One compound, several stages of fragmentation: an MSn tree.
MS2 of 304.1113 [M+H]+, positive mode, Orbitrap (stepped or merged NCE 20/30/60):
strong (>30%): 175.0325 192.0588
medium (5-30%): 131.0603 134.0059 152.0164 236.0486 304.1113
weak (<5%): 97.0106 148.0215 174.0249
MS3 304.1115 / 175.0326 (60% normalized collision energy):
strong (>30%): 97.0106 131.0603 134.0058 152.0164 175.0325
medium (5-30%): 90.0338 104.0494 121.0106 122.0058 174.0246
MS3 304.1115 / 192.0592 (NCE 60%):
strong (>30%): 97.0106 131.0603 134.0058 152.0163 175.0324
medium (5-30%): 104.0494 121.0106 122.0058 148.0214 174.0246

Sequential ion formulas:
C15H18N3O2S+, minus C6H11NO2 gives C9H7N2S+
C15H18N3O2S+, minus C6H8O2 gives C9H10N3S+
{"formula": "C15H17N3O2S", "smiles": "O=C(NCc1nccnc1-c1ccsc1)OC1CCCC1"}
